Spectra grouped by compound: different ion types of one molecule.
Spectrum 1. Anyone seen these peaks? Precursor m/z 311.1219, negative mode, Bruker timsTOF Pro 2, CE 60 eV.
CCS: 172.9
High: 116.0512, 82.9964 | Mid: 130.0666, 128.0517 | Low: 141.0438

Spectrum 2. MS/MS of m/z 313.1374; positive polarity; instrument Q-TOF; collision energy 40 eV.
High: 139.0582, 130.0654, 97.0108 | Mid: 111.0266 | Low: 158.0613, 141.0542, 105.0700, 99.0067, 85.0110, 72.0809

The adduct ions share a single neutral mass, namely 312.1292 from 311.1219 as [M-H]-, 312.1301 from 313.1374 as [M+H]+.
{"formula": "C18H20N2OS", "fragments": "from the [M-H]- precursor, 130.0666 C9H8N-; 128.0517 C9H6N-; 116.0512 C8H6N-; 82.9964 C4H3S-", "smiles": "CC(C)C(NC(=O)Cc1c[nH]c2ccccc12)c1cccs1", "name": "2-(1H-indol-3-yl)-N-[2-methyl-1-(thiophen-2-yl)propyl]acetamide"}
